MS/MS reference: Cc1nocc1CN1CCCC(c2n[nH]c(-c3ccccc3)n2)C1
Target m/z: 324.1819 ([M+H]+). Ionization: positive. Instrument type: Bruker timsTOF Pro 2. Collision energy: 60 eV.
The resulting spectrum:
strong (>30%): 68.050 [C4H6N+] 104.050 158.071 [C9H8N3+] 159.079 172.088 [C10H10N3+] 200.119 [C12H14N3+]
medium (5-30%): 119.061 [C7H7N2+] 146.072 [C8H8N3+] 160.087 [C9H10N3+] 198.103 [C12H12N3+] 199.100 [C11H11N4+] 227.130 [C13H15N4+]
Collision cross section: 176.4
